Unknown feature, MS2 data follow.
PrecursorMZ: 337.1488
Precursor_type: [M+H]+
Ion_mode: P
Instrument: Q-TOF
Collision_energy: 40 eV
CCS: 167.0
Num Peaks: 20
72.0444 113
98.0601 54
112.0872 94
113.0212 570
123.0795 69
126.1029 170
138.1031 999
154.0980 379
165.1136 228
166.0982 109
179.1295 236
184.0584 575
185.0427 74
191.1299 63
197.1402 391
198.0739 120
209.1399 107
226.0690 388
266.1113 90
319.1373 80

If [M+H]+ is correct, the neutral compound is 337.1488 - 1.0073 = 336.1415 Da.
formula_candidates=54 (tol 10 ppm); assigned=C13H19F3N4O3; error=+1.8 ppm; rdbe=5
Main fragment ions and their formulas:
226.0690 C8H11F3NO3+, loss of C5H9N3
198.0739 C7H11F3NO2+, loss of C6H9N3O
197.1402 C9H17N4O+, loss of C4H3F3O2
184.0584 C6H9F3NO2+, loss of C7H11N3O
179.1295 C9H15N4+, loss of C4H5F3O3
165.1136 C8H13N4+, loss of C5H7F3O3
154.0980 C7H12N3O+, loss of C6H8F3NO2
126.1029 C6H12N3+, loss of C7H8F3NO3
113.0212 C3H4F3O+, loss of C10H16N4O2
These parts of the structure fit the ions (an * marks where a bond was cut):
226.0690 *C1CN(C(=O)COCC(F)(F)F)CCO1
198.0739 *CCN(C*)C(=O)COCC(F)(F)F
197.1402 *N1CCOC(c2nc(C(C)C)n[nH]2)C1
126.1029 *C(*)c1nc(C(C)C)n[nH]1
Identified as 1-{2-[3-(propan-2-yl)-1H-1,2,4-triazol-5-yl]morpholin-4-yl}-2-(2,2,2-trifluoroethoxy)ethan-1-one (C13H19F3N4O3); SMILES: FC(F)(F)COCC(=O)N1CCOC(c2nc(C(C)C)n[nH]2)C1
